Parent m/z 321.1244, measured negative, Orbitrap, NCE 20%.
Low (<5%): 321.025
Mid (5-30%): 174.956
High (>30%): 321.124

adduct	[M-H]-
formula	C19H18N2O3
